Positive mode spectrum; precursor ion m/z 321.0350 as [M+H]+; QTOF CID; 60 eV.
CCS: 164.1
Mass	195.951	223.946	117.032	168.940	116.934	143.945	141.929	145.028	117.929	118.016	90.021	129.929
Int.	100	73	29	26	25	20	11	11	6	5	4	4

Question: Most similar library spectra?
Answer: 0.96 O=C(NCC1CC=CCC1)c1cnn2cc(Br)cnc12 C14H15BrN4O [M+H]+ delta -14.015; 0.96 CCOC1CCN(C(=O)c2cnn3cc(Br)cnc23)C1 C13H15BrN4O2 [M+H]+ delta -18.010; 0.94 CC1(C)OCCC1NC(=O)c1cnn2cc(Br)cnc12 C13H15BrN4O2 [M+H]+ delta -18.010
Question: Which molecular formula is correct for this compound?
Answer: C13H13BrN4O
Question: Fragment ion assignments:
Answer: 223.946 C7H3BrN3O+; 195.951 C6H3BrN3+; 145.028 C7H3N3O+
Question: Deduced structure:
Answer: O=C(NC1CC=CCC1)c1cnn2cc(Br)cnc12
Question: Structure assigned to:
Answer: 6-bromo-N-(cyclohex-3-en-1-yl)pyrazolo[1,5-a]pyrimidine-3-carboxamide
